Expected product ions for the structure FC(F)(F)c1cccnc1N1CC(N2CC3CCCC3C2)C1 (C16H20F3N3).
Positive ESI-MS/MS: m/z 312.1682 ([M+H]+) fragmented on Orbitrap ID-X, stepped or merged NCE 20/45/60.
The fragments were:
strong (>30%): 124.112 [C8H14N+] 312.168 [C16H21F3N3+]
medium (5-30%): 58.065 [C3H8N+] 81.070 [C6H9+] 95.085 [C7H11+] 146.021 [C6H3F3N+] 150.128 [C10H16N+] 201.064 [C9H8F3N2+]
weak (<5%): 44.049 [C2H6N+] 67.054 [C5H7+] 128.030 [C6H4F2N+] 144.025 181.057 [C9H7F2N2+] 189.063 [C8H8F3N2+] 203.079 [C9H10F3N2+]
